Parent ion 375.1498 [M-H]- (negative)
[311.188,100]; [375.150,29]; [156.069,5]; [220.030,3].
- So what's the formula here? C18H24N4O3S
- Write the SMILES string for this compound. CCN1CCCC1CN(C)C(=O)c1nccc2c(S(N)(=O)=O)cccc12
- MS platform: Bruker timsTOF Pro 2
- Collision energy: 40 eV
- Collision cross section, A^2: 189.4
